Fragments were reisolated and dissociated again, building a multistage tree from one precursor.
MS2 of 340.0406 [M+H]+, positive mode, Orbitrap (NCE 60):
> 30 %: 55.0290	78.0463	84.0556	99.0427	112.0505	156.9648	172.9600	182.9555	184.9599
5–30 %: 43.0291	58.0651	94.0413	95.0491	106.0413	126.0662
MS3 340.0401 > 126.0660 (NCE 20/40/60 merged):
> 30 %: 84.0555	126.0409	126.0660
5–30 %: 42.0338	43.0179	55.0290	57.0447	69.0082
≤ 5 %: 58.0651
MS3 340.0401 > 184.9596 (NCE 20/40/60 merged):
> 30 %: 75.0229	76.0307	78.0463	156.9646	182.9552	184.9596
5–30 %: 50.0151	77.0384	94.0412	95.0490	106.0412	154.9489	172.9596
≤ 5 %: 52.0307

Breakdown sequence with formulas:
C12H15BrN5O2+ -(C5H9N5O)-> C7H6BrO+
Formula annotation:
C12H14BrN5O2
Resolved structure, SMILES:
CCCn1nnnc1NC(=O)COc1ccc(Br)cc1
What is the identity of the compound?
2-(4-bromophenoxy)-N-(1-propyl-1H-tetraazol-5-yl)acetamide
